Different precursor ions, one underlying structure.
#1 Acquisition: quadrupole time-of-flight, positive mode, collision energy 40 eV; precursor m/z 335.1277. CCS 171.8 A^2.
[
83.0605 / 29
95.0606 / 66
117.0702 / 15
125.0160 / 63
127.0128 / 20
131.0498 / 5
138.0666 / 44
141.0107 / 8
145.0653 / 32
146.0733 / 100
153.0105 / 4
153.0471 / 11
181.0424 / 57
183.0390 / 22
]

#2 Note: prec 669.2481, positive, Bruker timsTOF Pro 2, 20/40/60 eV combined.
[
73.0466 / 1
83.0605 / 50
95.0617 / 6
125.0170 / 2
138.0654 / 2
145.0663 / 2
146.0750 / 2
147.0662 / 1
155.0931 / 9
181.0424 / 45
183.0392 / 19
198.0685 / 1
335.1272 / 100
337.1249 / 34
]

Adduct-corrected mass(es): 334.1204 from 335.1277 as [M+H]+, 334.1204 from 669.2481 as [2M+H]+.
1. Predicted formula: C16H19ClN4O2
2. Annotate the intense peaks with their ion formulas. from the [2M+H]+ precursor, 335.1272 C16H20ClN4O2+, 155.0931 C6H11N4O+, 95.0617 C5H7N2+, 83.0605 C4H7N2+
3. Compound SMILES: Cn1cc(CNC(=O)NC2CCCOc3cc(Cl)ccc32)cn1
4. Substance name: 1-(8-chloro-2,3,4,5-tetrahydro-1-benzoxepin-5-yl)-3-[(1-methyl-1H-pyrazol-4-yl)methyl]urea
